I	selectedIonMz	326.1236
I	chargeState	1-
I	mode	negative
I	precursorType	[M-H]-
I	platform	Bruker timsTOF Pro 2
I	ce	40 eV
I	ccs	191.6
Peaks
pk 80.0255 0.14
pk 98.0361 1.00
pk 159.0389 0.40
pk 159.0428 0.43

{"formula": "C14H16F3N5O", "smiles": "C(F)(F)(F)c1ccc(CC(C)(C)NC(=O)Cn2cnnn2)cc1"}
